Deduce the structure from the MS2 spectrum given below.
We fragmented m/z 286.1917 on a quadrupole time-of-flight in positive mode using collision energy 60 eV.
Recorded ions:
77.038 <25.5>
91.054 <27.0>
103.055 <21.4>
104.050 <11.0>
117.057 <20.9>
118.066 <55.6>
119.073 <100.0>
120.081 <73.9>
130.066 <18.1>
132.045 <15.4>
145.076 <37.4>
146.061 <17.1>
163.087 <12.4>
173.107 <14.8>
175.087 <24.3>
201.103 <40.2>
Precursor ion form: [M+H]+
Best-fit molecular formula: C17H23N3O
Assigned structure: C#CCNC(=O)c1ccc(N2CCN(C(C)C)CC2)cc1
What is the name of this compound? N-(prop-2-yn-1-yl)-4-[4-(propan-2-yl)piperazin-1-yl]benzamide
